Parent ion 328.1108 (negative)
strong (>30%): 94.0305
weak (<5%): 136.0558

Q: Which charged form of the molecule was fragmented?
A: [M-H]-
Q: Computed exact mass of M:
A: 329.1176
Q: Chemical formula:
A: C17H16FN3O3
Q: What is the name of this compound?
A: N-{1-[(4-fluorophenyl)methyl]-2-oxopyrrolidin-3-yl}-6-oxo-1,6-dihydropyridine-2-carboxamide
Q: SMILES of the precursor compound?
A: O=C(NC1CCN(Cc2ccc(F)cc2)C1=O)c1cccc(=O)[nH]1
Q: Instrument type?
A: Bruker timsTOF Pro 2
Q: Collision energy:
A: 40 eV
Q: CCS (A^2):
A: 176.1
